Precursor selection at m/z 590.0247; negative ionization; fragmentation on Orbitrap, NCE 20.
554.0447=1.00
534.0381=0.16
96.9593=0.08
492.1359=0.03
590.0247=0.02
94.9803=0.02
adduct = [M+Cl]-
candidate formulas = C22H17Cl2F6N3O3 (+0.3 ppm), C24H13F4N7OS2 (-1.1 ppm), C24H14FN3O12 (-1.5 ppm), C14H24Cl2F4N3O9P (-1.9 ppm), C23H18ClF4N5OS2 (-4.4 ppm); 362 CHNOPSFCl formulas within 5 ppm
formula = C22H17Cl2F6N3O3
smiles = Cc1cc(C2=NOC(c3cc(Cl)cc(Cl)c3)(C(F)(F)F)C2)ccc1C(=O)NCC(=O)NCC(F)(F)F
name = Fluralaner
